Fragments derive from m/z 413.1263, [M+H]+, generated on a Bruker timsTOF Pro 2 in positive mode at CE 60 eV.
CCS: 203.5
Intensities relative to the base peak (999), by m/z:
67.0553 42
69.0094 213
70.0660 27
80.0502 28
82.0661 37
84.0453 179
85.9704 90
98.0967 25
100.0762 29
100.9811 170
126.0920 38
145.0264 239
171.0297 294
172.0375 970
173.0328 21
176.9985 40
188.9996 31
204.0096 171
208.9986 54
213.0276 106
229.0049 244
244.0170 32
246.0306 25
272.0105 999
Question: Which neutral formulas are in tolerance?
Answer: C18H19F3N4O2S (+2.3 ppm), C16H21F4N2O4P (+3.7 ppm), C13H26F2O10S (-5.9 ppm), C16H18F6N4S (+8.2 ppm); 216 CHNOPSFCl formulas within 10 ppm
Question: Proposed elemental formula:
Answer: C18H19F3N4O2S
Question: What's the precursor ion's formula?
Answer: C18H20F3N4O2S+
Question: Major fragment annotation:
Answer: 272.0105 C10H5F3N3OS+, 229.0049 C9H4F3N2S+, 145.0264 C7H4F3+
Question: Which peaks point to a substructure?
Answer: 100.0762 = methylene-morpholinium
Question: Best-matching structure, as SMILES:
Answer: CC1CN(C(=O)Nc2nnc(-c3ccc(C(F)(F)F)cc3)s2)CC(C2CC2)O1
Question: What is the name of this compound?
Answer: 2-cyclopropyl-6-methyl-N-{5-[4-(trifluoromethyl)phenyl]-1,3,4-thiadiazol-2-yl}morpholine-4-carboxamide
